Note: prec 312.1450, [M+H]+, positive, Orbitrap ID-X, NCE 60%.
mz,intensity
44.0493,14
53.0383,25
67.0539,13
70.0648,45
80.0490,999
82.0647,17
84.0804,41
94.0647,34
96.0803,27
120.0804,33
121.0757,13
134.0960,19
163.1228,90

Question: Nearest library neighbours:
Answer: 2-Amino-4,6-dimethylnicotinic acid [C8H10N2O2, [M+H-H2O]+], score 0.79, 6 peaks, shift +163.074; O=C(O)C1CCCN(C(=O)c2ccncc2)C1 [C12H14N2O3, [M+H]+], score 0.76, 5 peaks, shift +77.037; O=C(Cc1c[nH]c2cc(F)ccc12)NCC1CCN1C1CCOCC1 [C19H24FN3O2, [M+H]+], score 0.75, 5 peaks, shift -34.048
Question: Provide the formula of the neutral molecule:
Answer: C16H17N5O2
Question: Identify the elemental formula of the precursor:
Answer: C16H18N5O2+
Question: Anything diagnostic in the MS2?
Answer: 84.0804 = tetrahydropyridinium (piperidine type)
Question: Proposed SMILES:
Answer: N#Cc1nccnc1OC1CCCN(C(=O)Cn2cccc2)C1
